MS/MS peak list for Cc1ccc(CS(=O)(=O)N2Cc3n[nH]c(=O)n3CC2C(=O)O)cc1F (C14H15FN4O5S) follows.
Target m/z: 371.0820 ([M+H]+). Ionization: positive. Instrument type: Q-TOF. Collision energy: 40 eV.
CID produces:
77.040:2 86.036:4[C2H4N3O+] 98.036:2 100.040:6[C4H6NO2+] 103.055:5 123.061:100[C8H8F+] 139.062:25 184.060:3 185.068:31
